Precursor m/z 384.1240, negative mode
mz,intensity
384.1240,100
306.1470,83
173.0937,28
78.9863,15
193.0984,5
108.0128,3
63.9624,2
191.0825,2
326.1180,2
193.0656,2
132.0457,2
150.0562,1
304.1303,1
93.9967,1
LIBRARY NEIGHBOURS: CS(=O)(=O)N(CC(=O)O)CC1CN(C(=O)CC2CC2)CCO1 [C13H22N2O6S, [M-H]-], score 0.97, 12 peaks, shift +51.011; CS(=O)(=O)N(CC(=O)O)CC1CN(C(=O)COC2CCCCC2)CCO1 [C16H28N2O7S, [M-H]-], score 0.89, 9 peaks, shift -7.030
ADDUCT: [M-H]-
CANDIDATE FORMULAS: C16H23N3O6S (+1.4 ppm), C16H30Cl2NO3P (-7.2 ppm), C19H25ClFNO2S (+8.9 ppm); 114 CHNOPSFCl formulas within 10 ppm
FORMULA: C16H23N3O6S
NAME: 2-[N-({4-[3-(pyridin-4-yl)propanoyl]morpholin-2-yl}methyl)methanesulfonamido]acetic acid
SMILES: CS(=O)(=O)N(CC(=O)O)CC1CN(C(=O)CCc2ccncc2)CCO1
INSTRUMENT: Bruker timsTOF Pro 2
COLLISION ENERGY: stepped 20/40/60 eV
CCS: 184.5
